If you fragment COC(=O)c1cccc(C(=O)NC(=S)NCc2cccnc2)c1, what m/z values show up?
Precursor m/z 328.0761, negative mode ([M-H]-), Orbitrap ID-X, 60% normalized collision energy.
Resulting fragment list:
major, 30-100%: [41.9980 158.0351]
moderate, 5-30%: [57.9751 103.0295 121.0286 149.0170 203.0453]
